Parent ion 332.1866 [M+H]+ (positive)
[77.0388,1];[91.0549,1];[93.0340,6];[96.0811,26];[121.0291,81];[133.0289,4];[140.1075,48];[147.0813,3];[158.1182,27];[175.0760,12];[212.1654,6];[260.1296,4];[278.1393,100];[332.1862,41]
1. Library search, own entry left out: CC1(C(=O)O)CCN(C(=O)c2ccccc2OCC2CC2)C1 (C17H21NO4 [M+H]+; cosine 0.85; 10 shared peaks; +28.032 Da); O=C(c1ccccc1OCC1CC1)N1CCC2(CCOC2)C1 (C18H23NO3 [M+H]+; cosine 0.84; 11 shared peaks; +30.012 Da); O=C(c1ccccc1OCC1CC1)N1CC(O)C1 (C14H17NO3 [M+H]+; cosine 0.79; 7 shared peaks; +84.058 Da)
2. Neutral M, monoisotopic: 331.1784
3. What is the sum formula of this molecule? C19H25NO4
4. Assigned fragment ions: 278.1393 C15H20NO4+; 140.1075 C8H14NO+; 121.0291 C7H5O2+
5. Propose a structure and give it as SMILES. O=C(O)CCC1CCCN(C(=O)c2ccccc2OCC2CC2)C1
6. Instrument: Bruker timsTOF Pro 2
7. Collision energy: 20/40/60 eV combined
8. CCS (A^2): 177.6
